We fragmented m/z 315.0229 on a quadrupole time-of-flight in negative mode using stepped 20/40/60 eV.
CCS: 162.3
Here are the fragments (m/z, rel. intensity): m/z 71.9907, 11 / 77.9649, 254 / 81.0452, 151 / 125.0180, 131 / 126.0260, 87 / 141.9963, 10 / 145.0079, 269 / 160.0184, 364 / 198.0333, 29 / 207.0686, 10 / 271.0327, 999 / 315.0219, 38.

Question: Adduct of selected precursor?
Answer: [M-H]-
Question: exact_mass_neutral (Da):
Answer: 316.0300
Question: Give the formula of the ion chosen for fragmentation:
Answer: C10H11N4O4S2-
Question: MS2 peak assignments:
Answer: 271.0327 C9H11N4O2S2-, 160.0184 C4H6N3O2S-, 145.0079 C4H5N2O2S-, 126.0260 C5H6N2S-, 125.0180 C5H5N2S-, 81.0452 C4H5N2-, 77.9649 NO2S-
Question: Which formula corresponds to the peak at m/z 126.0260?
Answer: C5H6N2S-
Question: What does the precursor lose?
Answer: CO2 (carbon dioxide) to 271.0327
Question: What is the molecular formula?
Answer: C10H12N4O4S2
Question: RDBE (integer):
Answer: 7
Question: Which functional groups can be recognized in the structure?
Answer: carboxylic acid, sulfonamide, pyrazole, thiazole
Question: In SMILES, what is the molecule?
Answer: Cc1sc(CNS(=O)(=O)c2cnn(C)c2)nc1C(=O)O
Question: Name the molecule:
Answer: 5-methyl-2-[(1-methyl-1H-pyrazole-4-sulfonamido)methyl]-1,3-thiazole-4-carboxylic acid
